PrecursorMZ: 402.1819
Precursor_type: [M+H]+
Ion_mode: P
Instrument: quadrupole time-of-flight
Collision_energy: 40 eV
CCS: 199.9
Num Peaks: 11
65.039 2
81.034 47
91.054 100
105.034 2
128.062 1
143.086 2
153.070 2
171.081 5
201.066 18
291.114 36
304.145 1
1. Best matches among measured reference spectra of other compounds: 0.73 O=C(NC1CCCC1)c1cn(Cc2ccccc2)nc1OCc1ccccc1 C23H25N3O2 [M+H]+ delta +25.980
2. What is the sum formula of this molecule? C24H23N3O3
3. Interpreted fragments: 291.114 C18H15N2O2+, 201.066 C11H9N2O2+, 91.054 C7H7+, 81.034 C5H5O+
4. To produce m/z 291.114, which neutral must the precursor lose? C6H9NO
5. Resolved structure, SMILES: COc1ccc(-c2nn(Cc3ccccc3)cc2C(=O)N(C)Cc2ccco2)cc1
